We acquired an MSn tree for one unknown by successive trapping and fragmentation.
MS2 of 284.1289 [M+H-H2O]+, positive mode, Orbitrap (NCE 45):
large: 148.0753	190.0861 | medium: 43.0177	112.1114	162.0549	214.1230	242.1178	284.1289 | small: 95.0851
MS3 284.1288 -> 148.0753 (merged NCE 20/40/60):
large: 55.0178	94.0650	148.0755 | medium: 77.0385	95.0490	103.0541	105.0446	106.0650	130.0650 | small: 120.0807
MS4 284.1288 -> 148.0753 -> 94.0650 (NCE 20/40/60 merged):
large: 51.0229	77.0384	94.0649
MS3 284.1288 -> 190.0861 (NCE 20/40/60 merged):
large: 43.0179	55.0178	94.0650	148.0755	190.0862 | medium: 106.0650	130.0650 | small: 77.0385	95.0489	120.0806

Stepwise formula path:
C17H18NO3+ -(C8H8O2)-> C9H10NO+ -(C3H2O)-> C6H8N+
C17H18NO3+ -(C6H6O)-> C11H12NO2+
FORMULA: C17H19NO4
SMILES: CC(=O)c1cccc(NC(=O)C2C3CCC(C3)C2C(=O)O)c1
NAME: 3-[(3-acetylphenyl)carbamoyl]bicyclo[2.2.1]heptane-2-carboxylic acid
